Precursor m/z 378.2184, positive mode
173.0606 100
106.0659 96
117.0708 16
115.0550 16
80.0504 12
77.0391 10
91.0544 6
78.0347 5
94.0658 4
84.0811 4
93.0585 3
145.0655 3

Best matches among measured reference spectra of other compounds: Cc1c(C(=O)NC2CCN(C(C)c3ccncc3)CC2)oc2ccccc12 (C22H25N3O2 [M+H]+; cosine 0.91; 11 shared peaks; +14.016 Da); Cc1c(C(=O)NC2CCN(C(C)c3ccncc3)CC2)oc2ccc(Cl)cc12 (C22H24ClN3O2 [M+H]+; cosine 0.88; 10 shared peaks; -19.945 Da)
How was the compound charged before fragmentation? [M+H]+
Calc. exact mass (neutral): 377.2103
Possible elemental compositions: C18H30F3N3S (-0.3 ppm), C23H27N3O2 (+2.1 ppm), C20H31N3O2S (-6.8 ppm), C28H27N (-8.6 ppm), C13H31N9S2 (-8.6 ppm); 44 CHNOPSFCl formulas within 10 ppm
Top-ranked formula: C23H27N3O2
Q: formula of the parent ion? C23H28N3O2+
Substructure-indicative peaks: 84.0811 = tetrahydropyridinium (piperidine type), 77.0391 = phenyl
Index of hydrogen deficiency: 12
Functional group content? amide; tertiary amine; benzene ring; pyridine; piperidine; furan
In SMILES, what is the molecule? Cc1c(C(=O)NC2CCN(C(C)c3ccncc3)CC2)oc2c(C)cccc12
Identity: 3,7-dimethyl-N-{1-[1-(pyridin-4-yl)ethyl]piperidin-4-yl}-1-benzofuran-2-carboxamide
Which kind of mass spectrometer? Bruker timsTOF Pro 2
Energy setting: 60 eV
Collision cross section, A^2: 198.2
